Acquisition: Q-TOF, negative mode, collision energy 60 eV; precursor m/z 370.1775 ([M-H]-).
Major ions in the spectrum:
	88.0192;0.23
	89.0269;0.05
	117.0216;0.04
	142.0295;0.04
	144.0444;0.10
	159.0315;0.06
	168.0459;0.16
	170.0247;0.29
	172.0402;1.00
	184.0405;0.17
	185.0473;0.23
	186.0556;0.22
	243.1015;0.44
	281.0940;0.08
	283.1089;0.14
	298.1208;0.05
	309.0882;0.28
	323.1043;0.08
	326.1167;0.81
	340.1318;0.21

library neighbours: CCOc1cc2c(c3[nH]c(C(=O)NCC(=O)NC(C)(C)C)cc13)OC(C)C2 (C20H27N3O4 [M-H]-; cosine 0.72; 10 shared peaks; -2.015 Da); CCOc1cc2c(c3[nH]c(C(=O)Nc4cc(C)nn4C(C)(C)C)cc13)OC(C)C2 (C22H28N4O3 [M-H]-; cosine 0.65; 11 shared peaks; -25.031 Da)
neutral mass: 371.1845
candidate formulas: C20H25N3O4 (+0.7 ppm), C13H22F5N7 (-2.4 ppm), C15H34ClN3OS2 (+4.3 ppm); 59 CHNOPSFCl formulas within 10 ppm
formula: C20H25N3O4
smiles: CCOc1cc2c(c3[nH]c(C(=O)N4CCC(C(N)=O)CC4)cc13)OC(C)C2
